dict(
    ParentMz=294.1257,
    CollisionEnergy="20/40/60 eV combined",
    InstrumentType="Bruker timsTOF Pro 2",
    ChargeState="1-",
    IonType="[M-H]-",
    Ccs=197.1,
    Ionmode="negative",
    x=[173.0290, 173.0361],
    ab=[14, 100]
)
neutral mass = 295.1321
formula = C17H17N3O2
precursor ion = C17H16N3O2-
fragments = 173.0361 C9H5N2O2-
groups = amide, lactam, nitrile, benzene ring
smiles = N#CC1(C(=O)Nc2ccc3c(c2)CC(=O)N3)CC12CCCC2
